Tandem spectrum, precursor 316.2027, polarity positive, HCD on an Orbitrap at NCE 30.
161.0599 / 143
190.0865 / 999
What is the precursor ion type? [M+H]+
Formula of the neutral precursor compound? C18H25N3O2
SMILES: COc1ccc(C(=O)N2CC3CCCC3(N)C2)c2c1CNCC2
